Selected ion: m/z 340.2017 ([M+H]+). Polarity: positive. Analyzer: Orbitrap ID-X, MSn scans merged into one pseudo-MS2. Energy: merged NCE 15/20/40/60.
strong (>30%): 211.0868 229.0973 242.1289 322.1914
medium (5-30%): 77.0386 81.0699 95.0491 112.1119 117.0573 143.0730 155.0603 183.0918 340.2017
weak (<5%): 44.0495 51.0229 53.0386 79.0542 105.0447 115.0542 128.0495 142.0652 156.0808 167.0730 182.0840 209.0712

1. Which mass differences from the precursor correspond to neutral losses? H2O (water) to 322.1914
2. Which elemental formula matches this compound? C20H25N3O2
3. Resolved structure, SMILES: CN(CC1(O)CCCC1)C(=O)c1nn(-c2ccccc2)c2c1CCC2
